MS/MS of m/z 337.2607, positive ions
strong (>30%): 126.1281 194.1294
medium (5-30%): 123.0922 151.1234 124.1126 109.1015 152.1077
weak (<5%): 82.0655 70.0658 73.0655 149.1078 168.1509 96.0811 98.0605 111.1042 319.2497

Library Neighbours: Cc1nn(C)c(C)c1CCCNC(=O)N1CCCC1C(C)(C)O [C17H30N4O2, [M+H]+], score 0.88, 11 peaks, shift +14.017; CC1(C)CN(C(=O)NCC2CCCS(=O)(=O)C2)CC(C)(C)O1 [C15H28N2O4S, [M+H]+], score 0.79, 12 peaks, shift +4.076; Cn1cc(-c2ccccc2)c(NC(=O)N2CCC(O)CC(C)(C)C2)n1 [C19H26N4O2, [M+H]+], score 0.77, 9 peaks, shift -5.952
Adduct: [M+H]+
Candidate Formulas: C11H32N10S (+0.6 ppm), C15H33FN4O3 (-0.7 ppm), C18H32N4O2 (+2.7 ppm), C17H36O6 (+6.6 ppm), C23H32N2 (-9.3 ppm); 12 CHNOPSFCl formulas within 10 ppm
Formula: C18H32N4O2
Groups: urea, morpholine, pyrazole
Smiles: Cc1nn(C)c(C)c1CCCNC(=O)N1CC(C)(C)OC(C)(C)C1
Instrument: Bruker timsTOF Pro 2
Collision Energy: 40 eV
Ccs: 184.8
